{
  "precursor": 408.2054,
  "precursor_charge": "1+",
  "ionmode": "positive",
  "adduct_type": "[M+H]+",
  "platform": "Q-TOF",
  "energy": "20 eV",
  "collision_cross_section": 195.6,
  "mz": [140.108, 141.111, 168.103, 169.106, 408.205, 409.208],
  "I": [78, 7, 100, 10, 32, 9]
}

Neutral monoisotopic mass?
407.1976
Suggest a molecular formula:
C21H30ClN3O3
Neutral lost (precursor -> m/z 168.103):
C12H17ClN2O
Structural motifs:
amide; lactam; tertiary amine; benzene ring; piperazine; aryl chloride
Candidate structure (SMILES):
C1CC(=O)N(C(C(=O)N2CCN(CCOc3ccc(Cl)cc3)CC2)C(C)C)C1
